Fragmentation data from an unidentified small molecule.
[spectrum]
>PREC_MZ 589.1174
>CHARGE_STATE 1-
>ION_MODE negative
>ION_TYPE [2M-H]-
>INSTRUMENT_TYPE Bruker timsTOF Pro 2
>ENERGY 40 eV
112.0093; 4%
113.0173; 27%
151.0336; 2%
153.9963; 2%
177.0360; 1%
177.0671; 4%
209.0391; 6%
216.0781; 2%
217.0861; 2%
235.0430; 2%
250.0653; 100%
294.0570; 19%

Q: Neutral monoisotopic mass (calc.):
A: 295.0627
Q: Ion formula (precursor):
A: C24H25N6O8S2-
Q: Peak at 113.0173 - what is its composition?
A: C4H5N2S-
Q: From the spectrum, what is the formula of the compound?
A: C12H13N3O4S
Q: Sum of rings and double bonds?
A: 8
Q: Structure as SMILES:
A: CCc1noc(C)c1C(=O)NCc1nc(C(=O)O)cs1
Q: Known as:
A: 2-{[(3-ethyl-5-methyl-1,2-oxazol-4-yl)formamido]methyl}-1,3-thiazole-4-carboxylic acid
